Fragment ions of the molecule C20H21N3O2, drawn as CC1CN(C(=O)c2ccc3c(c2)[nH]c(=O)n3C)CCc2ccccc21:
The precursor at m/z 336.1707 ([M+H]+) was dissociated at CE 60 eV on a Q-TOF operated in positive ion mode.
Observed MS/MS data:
TALL: 119.061 147.056 175.051. MEDIUM: 91.055 92.051 105.071 115.055 117.071.
